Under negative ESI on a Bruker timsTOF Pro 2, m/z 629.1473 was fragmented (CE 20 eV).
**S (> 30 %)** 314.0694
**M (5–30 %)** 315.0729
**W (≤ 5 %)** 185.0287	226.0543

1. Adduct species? [2M-H]-
2. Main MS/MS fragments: 314.0694 C13H16NO6S-
3. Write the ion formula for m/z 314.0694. C13H16NO6S-
4. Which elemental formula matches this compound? C13H17NO6S
5. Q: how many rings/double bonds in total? 6
6. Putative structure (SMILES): CCOc1ccc(S(=O)(=O)N2CCOCC2C(=O)O)cc1
